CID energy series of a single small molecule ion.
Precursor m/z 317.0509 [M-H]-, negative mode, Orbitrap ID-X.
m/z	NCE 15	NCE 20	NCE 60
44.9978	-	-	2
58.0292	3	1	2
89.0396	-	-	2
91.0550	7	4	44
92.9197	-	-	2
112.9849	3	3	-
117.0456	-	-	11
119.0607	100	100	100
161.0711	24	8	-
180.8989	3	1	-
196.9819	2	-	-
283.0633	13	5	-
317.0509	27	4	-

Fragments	161.0711 C9H9N2O-; 119.0607 C7H7N2-; 117.0456 C7H5N2-; 91.0550 C7H7-
Formula	C16H15ClN2OS
Smiles	O=C(CSCc1ccc(Cl)cc1)NN=Cc1ccccc1
Name	N'-benzylidene-2-[(4-chlorobenzyl)sulfanyl]acetohydrazide
